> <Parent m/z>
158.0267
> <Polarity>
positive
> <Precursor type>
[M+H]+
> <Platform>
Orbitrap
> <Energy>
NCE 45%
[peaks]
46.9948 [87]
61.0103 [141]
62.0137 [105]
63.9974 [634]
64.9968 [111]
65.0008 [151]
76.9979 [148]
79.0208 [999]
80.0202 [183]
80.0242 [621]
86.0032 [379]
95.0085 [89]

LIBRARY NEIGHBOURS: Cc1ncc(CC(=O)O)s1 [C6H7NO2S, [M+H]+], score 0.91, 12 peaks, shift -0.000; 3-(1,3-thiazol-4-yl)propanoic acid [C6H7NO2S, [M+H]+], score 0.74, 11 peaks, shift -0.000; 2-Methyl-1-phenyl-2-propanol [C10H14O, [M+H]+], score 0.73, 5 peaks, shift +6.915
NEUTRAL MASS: 157.0197
CANDIDATE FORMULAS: C6H7NO2S (-2.1 ppm), C4HF2N5 (-3.7 ppm), C3H5F2NO4 (+4.8 ppm)
FORMULA: C6H7NO2S
PRECURSOR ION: C6H8NO2S+
RDBE: 4
